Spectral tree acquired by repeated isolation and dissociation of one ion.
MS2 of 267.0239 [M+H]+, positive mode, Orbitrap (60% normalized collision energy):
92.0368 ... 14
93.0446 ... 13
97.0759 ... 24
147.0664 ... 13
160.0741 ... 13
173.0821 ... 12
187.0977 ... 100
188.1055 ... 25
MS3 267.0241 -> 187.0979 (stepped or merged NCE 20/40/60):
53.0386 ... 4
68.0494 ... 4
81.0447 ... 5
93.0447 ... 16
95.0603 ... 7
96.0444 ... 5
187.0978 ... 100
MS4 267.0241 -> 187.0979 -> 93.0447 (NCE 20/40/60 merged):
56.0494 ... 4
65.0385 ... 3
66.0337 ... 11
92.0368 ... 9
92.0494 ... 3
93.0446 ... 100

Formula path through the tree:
C10H12BrN4+ -(BrH)-> C10H11N4+ -(C5H6N2)-> C5H5N2+
Chemical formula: C10H11BrN4. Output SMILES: Brc1c[nH]c(-c2nnc3n2CCCC3)c1.
